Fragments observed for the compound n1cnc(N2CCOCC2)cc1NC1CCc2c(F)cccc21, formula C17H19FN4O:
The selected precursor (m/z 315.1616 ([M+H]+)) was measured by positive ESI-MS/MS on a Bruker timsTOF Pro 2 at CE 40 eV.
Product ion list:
181.109 (rel. 1.00) [C8H13N4O+] 135.061 (rel. 0.65) [C9H8F+] 115.055 (rel. 0.08) 137.071 (rel. 0.04) 133.045 (rel. 0.04) [C9H6F+] 137.083 (rel. 0.04) [C6H9N4+] 109.045 (rel. 0.03) [C7H6F+] 110.071 (rel. 0.02) [C5H8N3+]
Collision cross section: 176.7
